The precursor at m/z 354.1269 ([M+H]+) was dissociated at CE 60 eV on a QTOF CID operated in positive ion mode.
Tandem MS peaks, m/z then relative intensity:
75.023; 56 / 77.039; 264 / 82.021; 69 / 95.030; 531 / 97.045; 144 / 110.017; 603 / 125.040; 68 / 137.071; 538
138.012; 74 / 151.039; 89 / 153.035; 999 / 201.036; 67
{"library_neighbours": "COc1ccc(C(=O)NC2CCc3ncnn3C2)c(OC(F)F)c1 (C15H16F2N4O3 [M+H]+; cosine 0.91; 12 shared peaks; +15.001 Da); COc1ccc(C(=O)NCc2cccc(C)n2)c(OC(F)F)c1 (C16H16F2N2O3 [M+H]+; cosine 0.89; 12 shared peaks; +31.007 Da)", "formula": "C16H17F2N3O4", "fragments": "201.036 C9H7F2O3+, 153.035 C8H6FO2+, 151.039 C8H7O3+, 137.071 C7H9N2O+, 125.040 C7H6FO+, 77.039 C6H5+, 75.023 C6H3+", "groups": "amide, methoxy, benzene ring, pyrazole", "smiles": "COc1ccc(C(=O)NCc2cc3n(n2)CCCO3)c(OC(F)F)c1", "name": "2-(difluoromethoxy)-4-methoxy-N-({5H,6H,7H-pyrazolo[3,2-b][1,3]oxazin-2-yl}methyl)benzamide"}
